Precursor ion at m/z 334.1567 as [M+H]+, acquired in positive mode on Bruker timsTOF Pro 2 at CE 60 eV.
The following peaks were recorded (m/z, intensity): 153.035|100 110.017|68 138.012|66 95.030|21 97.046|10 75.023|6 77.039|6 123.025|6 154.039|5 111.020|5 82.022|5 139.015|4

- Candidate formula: C17H20FN3O3
- Deduced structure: COc1cccc(F)c1C(=O)NC1CCC(Cc2nnc(C)o2)C1
